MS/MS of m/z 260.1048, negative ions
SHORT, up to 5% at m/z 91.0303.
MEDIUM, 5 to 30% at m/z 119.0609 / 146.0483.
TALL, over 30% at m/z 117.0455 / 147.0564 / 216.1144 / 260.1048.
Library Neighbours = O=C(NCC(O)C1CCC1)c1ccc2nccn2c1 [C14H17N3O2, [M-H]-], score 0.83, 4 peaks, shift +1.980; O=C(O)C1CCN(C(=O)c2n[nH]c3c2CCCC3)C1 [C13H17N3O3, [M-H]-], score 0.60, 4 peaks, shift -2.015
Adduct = [M-H]-
Neutral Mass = 261.1113
Formula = C13H15N3O3
Precursor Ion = C13H14N3O3-
Fragments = 216.1144 C12H14N3O-, 147.0564 C8H7N2O-, 146.0483 C8H6N2O-, 119.0609 C7H7N2-, 117.0455 C7H5N2-
Smiles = C(NC(=O)c1ccc2nccn2c1)(C(=O)O)C(C)C
Name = (2S)-2-({imidazo[1,2-a]pyridin-6-yl}formamido)-3-methylbutanoic acid
Instrument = Bruker timsTOF Pro 2
Collision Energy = 20/40/60 eV combined
Ccs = 163.9
